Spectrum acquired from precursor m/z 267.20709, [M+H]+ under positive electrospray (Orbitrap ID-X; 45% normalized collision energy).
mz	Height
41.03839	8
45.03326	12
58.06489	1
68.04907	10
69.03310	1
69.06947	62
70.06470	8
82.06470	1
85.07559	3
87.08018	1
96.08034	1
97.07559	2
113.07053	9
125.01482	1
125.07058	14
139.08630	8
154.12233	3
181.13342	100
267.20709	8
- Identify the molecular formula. C15H26N2O2
- Give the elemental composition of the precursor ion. C15H27N2O2+
- Product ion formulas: 181.13342 C10H17N2O+; 125.07058 C6H9N2O+; 69.06947 C5H9+
- Neutral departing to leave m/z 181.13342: C5H10O
- Structure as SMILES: CC(C)C1COC(C(C)(C)C2=NC(C(C)C)CO2)=N1
